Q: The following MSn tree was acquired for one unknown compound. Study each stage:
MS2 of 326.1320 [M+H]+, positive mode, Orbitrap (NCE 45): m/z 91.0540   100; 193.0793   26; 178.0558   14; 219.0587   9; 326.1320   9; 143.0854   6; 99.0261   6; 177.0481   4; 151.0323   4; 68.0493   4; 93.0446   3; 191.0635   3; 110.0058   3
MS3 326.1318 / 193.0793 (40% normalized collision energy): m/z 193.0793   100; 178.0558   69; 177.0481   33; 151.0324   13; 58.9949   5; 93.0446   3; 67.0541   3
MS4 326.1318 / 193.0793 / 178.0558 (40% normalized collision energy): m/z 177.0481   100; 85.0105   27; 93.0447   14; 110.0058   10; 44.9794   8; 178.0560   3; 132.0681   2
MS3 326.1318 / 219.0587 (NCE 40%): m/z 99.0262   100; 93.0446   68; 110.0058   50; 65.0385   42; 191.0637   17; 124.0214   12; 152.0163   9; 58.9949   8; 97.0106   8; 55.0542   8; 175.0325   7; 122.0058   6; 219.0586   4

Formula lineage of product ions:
C18H20N3OS+, minus C8H7NO gives C10H13N2S+, minus CH3 gives C9H10N2S+
C18H20N3OS+, minus C7H9N gives C11H11N2OS+
formula	C18H19N3OS
smiles	CC(C)c1nc(-n2cccc2)sc1C(=O)NCc1ccccc1
name	N-BENZYL-4-(PROPAN-2-YL)-2-(1H-PYRROL-1-YL)-1,3-THIAZOLE-5-CARBOXAMIDE
